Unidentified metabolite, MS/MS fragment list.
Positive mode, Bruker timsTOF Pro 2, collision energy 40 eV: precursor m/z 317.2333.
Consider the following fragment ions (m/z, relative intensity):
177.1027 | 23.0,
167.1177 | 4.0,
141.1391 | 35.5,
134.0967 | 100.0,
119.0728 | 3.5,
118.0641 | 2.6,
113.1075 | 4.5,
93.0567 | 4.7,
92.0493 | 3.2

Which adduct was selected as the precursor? [M+H]+. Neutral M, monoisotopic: 316.2263. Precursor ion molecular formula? C18H29N4O+. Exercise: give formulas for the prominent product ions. 177.1027 C10H13N2O+, 167.1177 C9H15N2O+, 141.1391 C8H17N2+, 134.0967 C9H12N+, 119.0728 C8H9N+, 113.1075 C6H13N2+, 93.0567 C6H7N+, 92.0493 C6H6N+. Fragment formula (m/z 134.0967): C9H12N+. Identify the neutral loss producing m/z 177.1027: C8H16N2. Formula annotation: C18H28N4O. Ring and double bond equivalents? 7. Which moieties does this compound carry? tertiary amine; urea; pyridine; pyrrolidine. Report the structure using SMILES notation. CC(C)C(NC(=O)N1CCC2CCC(C1)N2C)c1ccccn1.
